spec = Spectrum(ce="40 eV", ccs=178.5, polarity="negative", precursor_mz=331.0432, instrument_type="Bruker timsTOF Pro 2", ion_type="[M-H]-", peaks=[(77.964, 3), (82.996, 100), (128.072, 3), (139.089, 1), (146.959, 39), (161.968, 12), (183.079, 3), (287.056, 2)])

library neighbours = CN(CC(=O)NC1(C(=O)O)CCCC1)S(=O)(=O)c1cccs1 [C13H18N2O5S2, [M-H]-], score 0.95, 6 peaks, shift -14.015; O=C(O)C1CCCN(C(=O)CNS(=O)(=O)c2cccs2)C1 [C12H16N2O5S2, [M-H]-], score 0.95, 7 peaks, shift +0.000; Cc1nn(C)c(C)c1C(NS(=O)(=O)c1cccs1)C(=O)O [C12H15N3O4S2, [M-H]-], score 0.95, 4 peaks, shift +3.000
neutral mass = 332.0501
formula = C12H16N2O5S2
smiles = O=C(O)C1CCN(C(=O)CNS(=O)(=O)c2cccs2)CC1
